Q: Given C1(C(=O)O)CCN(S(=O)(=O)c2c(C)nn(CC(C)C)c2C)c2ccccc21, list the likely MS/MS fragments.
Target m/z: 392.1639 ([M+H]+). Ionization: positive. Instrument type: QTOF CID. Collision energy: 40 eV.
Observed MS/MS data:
m_z <- c(217.1016, 215.0858, 177.0794, 176.0716, 161.0389, 159.0230, 152.1315, 148.0768, 137.1085, 132.0817, 130.0660, 109.0769, 97.0766, 96.0689, 95.0610)
ab <- c(62, 299, 634, 23, 66, 90, 999, 22, 38, 648, 259, 91, 44, 55, 20)
annotation <- c(NA, NA, "C10H11NO2+", "C10H10NO2+", NA, NA, "C9H16N2+", "C9H10NO+", "C8H13N2+", "C9H10N+", "C9H8N+", "C6H9N2+", "C5H9N2+", "C5H8N2+", "C5H7N2+")
